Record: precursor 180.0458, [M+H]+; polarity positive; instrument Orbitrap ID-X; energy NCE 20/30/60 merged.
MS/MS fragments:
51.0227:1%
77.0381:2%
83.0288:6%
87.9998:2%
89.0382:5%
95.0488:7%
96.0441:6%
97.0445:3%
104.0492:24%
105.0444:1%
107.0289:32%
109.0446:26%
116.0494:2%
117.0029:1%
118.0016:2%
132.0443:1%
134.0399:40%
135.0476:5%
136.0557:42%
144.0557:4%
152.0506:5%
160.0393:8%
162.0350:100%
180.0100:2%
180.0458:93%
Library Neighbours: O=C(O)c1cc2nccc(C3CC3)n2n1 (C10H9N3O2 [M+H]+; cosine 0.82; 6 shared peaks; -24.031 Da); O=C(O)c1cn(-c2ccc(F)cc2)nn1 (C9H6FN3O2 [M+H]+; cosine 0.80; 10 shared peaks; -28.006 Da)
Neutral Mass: 179.0383
Formula: C9H6FNO2
Fragments: 162.0350 C9H5FNO+, 160.0393 C9H6NO2+, 152.0506 C8H7FNO+, 136.0557 C8H7FN+, 135.0476 C8H6FN+, 134.0399 C8H5FN+, 109.0446 C7H6F+
Neutral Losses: H2O (water) to 162.0350, FH (hydrogen fluoride) to 160.0393, CO (carbon monoxide) to 152.0506, CO2 (carbon dioxide) to 136.0557
Name: 4-FLUORO-1H-INDOLE-3-CARBOXYLIC ACID
Smiles: O=C(O)c1c[nH]c2cccc(F)c12
